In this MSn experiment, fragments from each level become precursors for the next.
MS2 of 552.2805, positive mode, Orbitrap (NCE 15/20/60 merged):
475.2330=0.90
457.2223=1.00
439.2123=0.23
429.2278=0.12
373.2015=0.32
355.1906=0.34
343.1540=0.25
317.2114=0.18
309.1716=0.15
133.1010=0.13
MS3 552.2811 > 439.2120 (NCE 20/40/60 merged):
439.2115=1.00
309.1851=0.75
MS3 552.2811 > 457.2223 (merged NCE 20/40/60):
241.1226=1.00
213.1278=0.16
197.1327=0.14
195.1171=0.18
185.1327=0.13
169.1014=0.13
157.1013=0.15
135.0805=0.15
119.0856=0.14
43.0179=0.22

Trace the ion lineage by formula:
C28H42NO10+ -(C2H11NO4)-> C26H31O6+
C28H42NO10+ -(C2H9NO3)-> C26H33O7+
Adduct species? [M+NH4]+
Predicted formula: C28H38O10
Can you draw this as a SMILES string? C=C1CC2C3(C)C(O)CC(=O)C(C)(C)C3C(O)C(OC(C)=O)C2(C)C2C(=O)OC(C)(C(=O)OC)C(=O)C12C
